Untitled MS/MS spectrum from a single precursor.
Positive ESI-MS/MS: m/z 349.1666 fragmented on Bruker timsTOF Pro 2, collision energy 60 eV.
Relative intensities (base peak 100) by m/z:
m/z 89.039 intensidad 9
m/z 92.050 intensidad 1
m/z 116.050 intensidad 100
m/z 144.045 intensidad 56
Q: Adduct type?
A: [M+H]+
Q: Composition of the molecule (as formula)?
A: C20H20N4O2
Q: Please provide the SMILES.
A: Cc1cccc(NC(=O)C2CCCN2C(=O)c2cccc3[nH]ccc23)n1
